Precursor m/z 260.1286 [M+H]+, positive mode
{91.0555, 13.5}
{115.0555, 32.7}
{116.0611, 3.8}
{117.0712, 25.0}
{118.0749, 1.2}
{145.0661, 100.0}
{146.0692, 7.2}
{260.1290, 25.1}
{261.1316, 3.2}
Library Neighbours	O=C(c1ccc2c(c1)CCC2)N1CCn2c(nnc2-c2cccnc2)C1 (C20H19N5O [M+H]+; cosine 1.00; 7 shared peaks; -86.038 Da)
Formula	C15H17NO3
Precursor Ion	C15H18NO3+
Fragments	145.0661 C10H9O+, 117.0712 C9H9+, 115.0555 C9H7+, 91.0555 C7H7+
Groups	carboxylic acid; amide; benzene ring; pyrrolidine
Smiles	O=C(O)C1CCN(C(=O)c2ccc3c(c2)CCC3)C1
Name	1-(2,3-dihydro-1H-indene-5-carbonyl)pyrrolidine-3-carboxylic acid
Instrument	Bruker timsTOF Pro 2
Collision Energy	20/40/60 eV combined
Ccs	161.5
